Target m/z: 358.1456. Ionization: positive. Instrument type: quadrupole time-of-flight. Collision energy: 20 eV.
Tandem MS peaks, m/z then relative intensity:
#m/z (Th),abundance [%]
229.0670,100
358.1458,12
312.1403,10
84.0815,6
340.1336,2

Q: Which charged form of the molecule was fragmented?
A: [M+H]+
Q: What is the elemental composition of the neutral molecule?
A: C20H20FNO4
Q: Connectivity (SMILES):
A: O=C(O)C1CCCCN1C(=O)c1cccc(COc2cccc(F)c2)c1
